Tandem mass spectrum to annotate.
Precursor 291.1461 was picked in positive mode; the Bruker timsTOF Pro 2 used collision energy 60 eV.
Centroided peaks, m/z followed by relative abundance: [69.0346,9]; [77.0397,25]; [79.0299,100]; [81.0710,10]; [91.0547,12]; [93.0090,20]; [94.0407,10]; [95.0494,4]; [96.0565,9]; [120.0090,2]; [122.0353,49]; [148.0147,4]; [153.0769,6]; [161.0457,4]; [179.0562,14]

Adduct [M+H]+ -> M = 291.1461 - 1.0073 = 290.1388 Da
10 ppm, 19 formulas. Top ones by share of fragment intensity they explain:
C12H23N2O4P -2.5 ppm, 92%
C14H18N4O3 +3.2 ppm, 100%
C10H22F3N2O2P +5.9 ppm, 86%
C8H19N8O2P +6.8 ppm, 92%
C9H16F2N8O -9.3 ppm, 92%
Fragments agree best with C14H18N4O3, which has 8 rings plus double bonds and a +3.2 ppm error.
What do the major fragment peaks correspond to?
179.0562 C7H7N4O2+, loss of C7H12O
122.0353 C5H4N3O+, loss of C9H15NO2
96.0565 C4H6N3+, loss of C10H13NO3
94.0407 C4H4N3+, loss of C10H15NO3
91.0547 C7H7+, loss of C7H12N4O3
81.0710 C6H9+, loss of C8H10N4O3
79.0299 C4H3N2+, loss of C10H16N2O3
77.0397 C6H5+, loss of C8H14N4O3
69.0346 C4H5O+, loss of C10H14N4O2
Solution: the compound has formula C14H18N4O3 and SMILES CNC(=O)c1ccc(NC(=O)C2CCOC2C2CC2)nn1.
Isomers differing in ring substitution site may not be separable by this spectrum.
